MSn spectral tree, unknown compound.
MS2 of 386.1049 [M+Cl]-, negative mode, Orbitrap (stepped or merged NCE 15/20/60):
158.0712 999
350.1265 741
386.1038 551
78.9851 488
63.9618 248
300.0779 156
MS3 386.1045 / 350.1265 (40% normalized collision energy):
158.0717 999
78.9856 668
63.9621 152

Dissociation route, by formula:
C15H21ClN5O3S-, minus ClH gives C15H20N5O3S-
{"formula": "C15H21N5O3S", "smiles": "Cc1cc(-c2ccncc2)nn1CCNC(=O)CN(C)S(C)(=O)=O"}
